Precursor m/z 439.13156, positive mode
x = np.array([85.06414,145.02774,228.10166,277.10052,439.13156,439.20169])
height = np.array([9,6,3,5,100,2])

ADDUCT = [M+H]+
NEUTRAL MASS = 438.1249
CANDIDATE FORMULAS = C18H23ClN6O3S (+0.4 ppm), C23H22N2O5S (-1.5 ppm), C11H17ClF6N10 (+2.8 ppm); 138 CHNOPSFCl formulas within 5 ppm
FORMULA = C23H22N2O5S
FRAGMENTS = 277.10052 C14H17N2O2S+, 228.10166 C14H14NO2+, 85.06414 C5H9O+
GROUPS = amide; methoxy; benzene ring; furan; thiazole
SMILES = c12nc(N(CC3CCCO3)C(=O)c3cc4ccccc4o3)sc1c(OC)ccc2OC
INSTRUMENT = Orbitrap ID-X
COLLISION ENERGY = NCE 20
